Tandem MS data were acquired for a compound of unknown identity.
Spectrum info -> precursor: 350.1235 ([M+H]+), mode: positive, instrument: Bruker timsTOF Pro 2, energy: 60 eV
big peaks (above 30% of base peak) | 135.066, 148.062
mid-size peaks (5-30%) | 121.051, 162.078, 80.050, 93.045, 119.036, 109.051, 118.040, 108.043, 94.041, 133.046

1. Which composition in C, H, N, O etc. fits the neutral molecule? C16H14F3N5O
2. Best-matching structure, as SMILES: FC(F)(F)c1ccccc1C1CN(c2ncnc3[nH]ncc23)CCO1
